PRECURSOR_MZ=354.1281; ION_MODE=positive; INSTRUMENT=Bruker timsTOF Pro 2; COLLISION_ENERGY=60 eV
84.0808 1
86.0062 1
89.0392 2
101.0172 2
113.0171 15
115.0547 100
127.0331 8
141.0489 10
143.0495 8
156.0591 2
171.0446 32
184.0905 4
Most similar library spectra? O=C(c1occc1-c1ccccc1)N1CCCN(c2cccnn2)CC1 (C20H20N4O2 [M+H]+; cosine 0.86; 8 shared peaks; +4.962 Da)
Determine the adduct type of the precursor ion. [M+H]+
Which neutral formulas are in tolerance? C15H22ClF2NO4 (+0.8 ppm), C19H19N3O2S (+2.9 ppm), C8H19ClF3N7O3 (+5.2 ppm); 81 CHNOPSFCl formulas within 10 ppm
Elemental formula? C19H19N3O2S
Groups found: amide, phenol, benzene ring, thiazole
What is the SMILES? O=C(c1cc2ccccc2cc1O)N1CCCN(c2nccs2)CC1
